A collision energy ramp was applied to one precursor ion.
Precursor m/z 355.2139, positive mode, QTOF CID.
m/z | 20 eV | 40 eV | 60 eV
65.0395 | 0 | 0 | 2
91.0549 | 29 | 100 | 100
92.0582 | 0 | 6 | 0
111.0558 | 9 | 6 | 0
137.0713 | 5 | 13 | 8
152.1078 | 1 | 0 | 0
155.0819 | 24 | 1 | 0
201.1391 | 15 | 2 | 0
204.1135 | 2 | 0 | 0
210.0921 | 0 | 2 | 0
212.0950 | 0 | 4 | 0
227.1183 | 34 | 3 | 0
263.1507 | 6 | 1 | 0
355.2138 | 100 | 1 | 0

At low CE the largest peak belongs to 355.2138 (C20H27N4O2+); by high CE, 91.0549 (C7H7+) is largest.
- What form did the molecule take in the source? [M+H]+
- Main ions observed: 227.1183 C14H15N2O+; 201.1391 C13H17N2+; 155.0819 C7H11N2O2+; 137.0713 C7H9N2O+; 91.0549 C7H7+
- Which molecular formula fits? C20H26N4O2
- In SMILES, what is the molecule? CCc1cc(C(=O)N2CC3OCCN(Cc4ccccc4)C3C2)n(C)n1
